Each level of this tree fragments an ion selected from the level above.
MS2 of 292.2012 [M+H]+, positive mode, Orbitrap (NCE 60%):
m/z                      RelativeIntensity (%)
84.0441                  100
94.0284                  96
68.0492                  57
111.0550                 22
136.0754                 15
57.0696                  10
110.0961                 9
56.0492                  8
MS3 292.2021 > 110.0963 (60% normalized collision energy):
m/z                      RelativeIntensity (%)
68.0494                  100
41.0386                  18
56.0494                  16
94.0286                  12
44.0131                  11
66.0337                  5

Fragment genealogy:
C16H26N3O2+ -(C9H14N2O2)-> C7H12N+
{"formula": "C16H25N3O2", "smiles": "CC(C)n1cccc1C(=O)NC1CC(=O)N(C(C)(C)C)C1", "name": "N-(1-tert-butyl-5-oxopyrrolidin-3-yl)-1-(propan-2-yl)-1H-pyrrole-2-carboxamide"}
